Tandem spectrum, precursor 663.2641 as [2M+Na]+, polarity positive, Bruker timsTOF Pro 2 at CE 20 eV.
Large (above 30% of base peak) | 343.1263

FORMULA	C16H20N2O5
